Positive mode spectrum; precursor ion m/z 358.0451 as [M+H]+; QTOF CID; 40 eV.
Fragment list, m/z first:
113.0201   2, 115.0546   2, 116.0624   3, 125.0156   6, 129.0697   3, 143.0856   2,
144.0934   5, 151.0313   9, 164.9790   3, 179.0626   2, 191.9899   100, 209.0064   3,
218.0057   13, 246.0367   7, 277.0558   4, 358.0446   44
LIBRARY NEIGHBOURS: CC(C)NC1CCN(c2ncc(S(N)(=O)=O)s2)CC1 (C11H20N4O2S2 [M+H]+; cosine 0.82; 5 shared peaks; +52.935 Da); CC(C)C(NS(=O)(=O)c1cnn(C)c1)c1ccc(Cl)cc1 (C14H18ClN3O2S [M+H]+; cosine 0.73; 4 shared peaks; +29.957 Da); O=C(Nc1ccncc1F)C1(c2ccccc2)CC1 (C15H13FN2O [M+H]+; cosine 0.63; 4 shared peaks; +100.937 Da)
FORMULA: C14H16ClN3O2S2
FRAGMENTS: 246.0367 C8H12N3O2S2+, 191.9899 C4H6N3O2S2+, 151.0313 C9H8Cl+, 144.0934 C11H12+, 125.0156 C7H6Cl+
GROUPS: sulfonamide; benzene ring; piperidine; thiazole; aryl chloride
SMILES: NS(=O)(=O)c1cnc(N2CCC(c3ccc(Cl)cc3)CC2)s1
